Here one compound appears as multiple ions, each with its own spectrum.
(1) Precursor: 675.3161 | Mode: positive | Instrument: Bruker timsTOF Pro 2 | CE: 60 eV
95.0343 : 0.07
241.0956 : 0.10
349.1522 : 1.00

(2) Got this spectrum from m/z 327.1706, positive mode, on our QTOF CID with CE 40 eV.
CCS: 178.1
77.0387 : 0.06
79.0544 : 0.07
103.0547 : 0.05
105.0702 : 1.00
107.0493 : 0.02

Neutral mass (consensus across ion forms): 326.1634 from 675.3161 as [2M+Na]+, 326.1633 from 327.1706 as [M+H]+
Molecular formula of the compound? C19H22N2O3. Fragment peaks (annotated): from the [2M+Na]+ precursor, 349.1522 C19H22N2NaO3+; 241.0956 C12H14N2NaO2+. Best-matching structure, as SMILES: Cc1ccccc1CN(C)C(=O)CNC(=O)COc1ccccc1.
